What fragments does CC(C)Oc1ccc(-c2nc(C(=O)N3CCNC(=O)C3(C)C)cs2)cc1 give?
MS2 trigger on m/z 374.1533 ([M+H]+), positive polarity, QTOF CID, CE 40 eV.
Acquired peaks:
|| M/Z || norm. int. || label ||
|| 246.0591 || 100 || C13H12NO2S+ ||
|| 204.0120 || 98 || C10H6NO2S+ ||
|| 247.0548 || 62 || C12H11N2O2S+ ||
|| 289.1010 || 46 || C15H17N2O2S+ ||
|| 176.0171 || 31 || C9H6NOS+ ||
|| 112.0762 || 23 || C6H10NO+ ||
|| 288.1165 || 22 || C15H18N3OS+ ||
|| 132.0447 || 22 ||  ||
|| 203.0280 || 16 || C10H7N2OS+ ||
|| 206.0091 || 6 ||  ||
|| 245.0721 || 6 ||  ||
|| 218.0643 || 6 || C12H12NOS+ ||
|| 249.0526 || 4 ||  ||
|| 291.1001 || 4 ||  ||
|| 84.0808 || 3 || C5H10N+ ||
|| 178.0141 || 3 ||  ||
